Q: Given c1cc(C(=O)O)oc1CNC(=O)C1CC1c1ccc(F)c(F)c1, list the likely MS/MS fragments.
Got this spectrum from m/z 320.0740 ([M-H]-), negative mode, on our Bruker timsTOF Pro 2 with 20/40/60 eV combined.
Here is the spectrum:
96.0459	22	C5H6NO-
127.0365	13	C7H5F2-
151.0361	4	C9H5F2-
153.0521	33	C9H7F2-
179.0316	5	C10H5F2O-
181.0485	2	C10H7F2O-
196.0584	18	C10H8F2NO-
276.0840	100	C15H12F2NO2-
320.0734	3	C16H12F2NO4-
